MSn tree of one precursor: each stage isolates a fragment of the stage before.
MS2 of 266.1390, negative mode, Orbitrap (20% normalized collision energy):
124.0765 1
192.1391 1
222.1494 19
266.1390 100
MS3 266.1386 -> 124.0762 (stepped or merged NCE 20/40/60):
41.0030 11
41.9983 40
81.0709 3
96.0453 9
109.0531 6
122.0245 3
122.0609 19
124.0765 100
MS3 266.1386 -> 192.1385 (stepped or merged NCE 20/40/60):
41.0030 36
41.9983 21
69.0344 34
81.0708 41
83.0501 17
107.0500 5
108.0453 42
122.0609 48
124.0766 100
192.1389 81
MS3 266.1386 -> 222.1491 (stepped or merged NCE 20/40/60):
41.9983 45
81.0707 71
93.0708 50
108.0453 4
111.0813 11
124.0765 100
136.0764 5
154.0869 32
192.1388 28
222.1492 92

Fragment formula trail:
C14H20NO4- -(C7H10O3)-> C7H10NO-
C14H20NO4- -(C2H2O3)-> C12H18NO-
C14H20NO4- -(CO2)-> C13H20NO2-
Q: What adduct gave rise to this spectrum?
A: [M-H]-
Q: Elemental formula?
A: C14H21NO4
Q: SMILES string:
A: O=C(O)C1CCCN(C(=O)C2CC23CCOCC3)C1
